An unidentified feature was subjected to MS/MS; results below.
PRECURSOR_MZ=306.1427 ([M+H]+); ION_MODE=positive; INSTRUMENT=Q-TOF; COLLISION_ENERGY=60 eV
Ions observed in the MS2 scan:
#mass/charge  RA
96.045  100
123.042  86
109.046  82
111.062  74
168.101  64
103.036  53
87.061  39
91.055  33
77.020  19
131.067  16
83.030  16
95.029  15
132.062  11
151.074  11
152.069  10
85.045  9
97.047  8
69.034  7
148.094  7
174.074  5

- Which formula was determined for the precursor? C13H19F3N3O2+
- What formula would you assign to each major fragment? 168.101 C7H13F3N+; 132.062 C6H8F2N+; 131.067 C7H9F2+; 123.042 C5H6F3+; 103.036 C5H5F2+; 87.061 C5H8F+; 83.030 C5H4F+; 77.020 C3H3F2+
- What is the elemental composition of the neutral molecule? C13H18F3N3O2
- Best-matching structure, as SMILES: Cc1ocnc1CNC(=O)N1CCCC(CC(F)(F)F)C1
